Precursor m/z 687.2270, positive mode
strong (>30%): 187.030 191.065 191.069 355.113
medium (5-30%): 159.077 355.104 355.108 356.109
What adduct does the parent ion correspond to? [2M+Na]+. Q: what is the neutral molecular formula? C17H20N2O3S. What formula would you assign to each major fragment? 355.108 C17H20N2NaO3S+; 187.030 C8H8N2NaS+. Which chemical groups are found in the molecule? carboxylic acid; amide; benzene ring; thiazole. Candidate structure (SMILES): Cc1ccc2nc(NC(=O)CC3(CC(=O)O)CCCC3)sc2c1. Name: 2-(1-{[(6-methyl-1,3-benzothiazol-2-yl)carbamoyl]methyl}cyclopentyl)acetic acid. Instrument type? Bruker timsTOF Pro 2. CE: 60 eV. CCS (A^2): 259.8.
